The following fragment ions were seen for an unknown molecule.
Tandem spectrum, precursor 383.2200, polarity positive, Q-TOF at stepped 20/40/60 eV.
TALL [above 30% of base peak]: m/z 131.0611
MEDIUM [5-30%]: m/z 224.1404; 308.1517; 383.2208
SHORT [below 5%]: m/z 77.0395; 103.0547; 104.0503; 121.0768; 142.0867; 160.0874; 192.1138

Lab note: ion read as [M+H]+, so M = 383.2200 - 1.0073 = 382.2127 Da.
Mass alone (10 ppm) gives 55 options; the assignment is C20H26N6O2, error +2.6 ppm, RDBE 11.
Can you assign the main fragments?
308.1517 C17H18N5O+, loss of C3H9NO
224.1404 C11H18N3O2+, loss of C9H9N3
160.0874 C9H10N3+, loss of C11H17N3O2
131.0611 C8H7N2+, loss of C12H20N4O2
Answer: C20H26N6O2, COCCN1C(=O)CC(CNCc2cccc3cn[nH]c23)C1c1cnn(C)c1
